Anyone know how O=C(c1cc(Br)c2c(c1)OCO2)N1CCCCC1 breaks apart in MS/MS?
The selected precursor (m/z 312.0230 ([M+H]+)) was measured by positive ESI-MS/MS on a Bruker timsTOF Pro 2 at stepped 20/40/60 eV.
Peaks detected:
69.070;0.06[C5H9+] 84.081;0.03[C5H10N+] 112.076;0.15[C6H10NO+] 116.934;0.03 142.950;0.34[C5H4Br+] 149.024;0.02[C8H5O3+] 198.939;0.29[C7H4BrO2+] 226.934;0.89[C8H4BrO3+] 312.024;1.00[C13H15BrNO3+]
Collision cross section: 160.3
